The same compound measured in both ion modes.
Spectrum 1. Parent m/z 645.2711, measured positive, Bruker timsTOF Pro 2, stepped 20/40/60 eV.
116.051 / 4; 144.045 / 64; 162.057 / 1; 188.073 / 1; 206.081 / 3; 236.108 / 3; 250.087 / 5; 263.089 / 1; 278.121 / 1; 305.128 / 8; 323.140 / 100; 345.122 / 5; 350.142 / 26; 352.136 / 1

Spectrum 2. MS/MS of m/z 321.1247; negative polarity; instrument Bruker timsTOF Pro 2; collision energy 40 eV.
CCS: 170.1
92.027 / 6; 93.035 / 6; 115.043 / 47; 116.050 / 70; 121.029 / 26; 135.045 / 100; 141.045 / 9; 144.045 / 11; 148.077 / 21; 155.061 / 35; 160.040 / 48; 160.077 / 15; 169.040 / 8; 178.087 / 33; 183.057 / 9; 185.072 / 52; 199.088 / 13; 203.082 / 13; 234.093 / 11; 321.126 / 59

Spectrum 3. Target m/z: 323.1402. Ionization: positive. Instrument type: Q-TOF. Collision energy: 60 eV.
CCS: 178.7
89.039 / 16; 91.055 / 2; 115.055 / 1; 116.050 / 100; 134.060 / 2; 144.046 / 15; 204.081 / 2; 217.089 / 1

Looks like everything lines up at 322.1319 from 645.2711 as [2M+H]+, 322.1320 from 321.1247 as [M-H]-, 322.1329 from 323.1402 as [M+H]+ neutral.
Formula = C19H18N2O3
Fragments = from the [M+H]+ precursor, 144.046 C9H6NO+; 116.050 C8H6N+; 89.039 C7H5+
Smiles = C1(c2cccc(O)c2)CN(C(=O)c2cccc3[nH]ccc23)CCO1
Name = 3-[4-(1H-indole-4-carbonyl)morpholin-2-yl]phenol
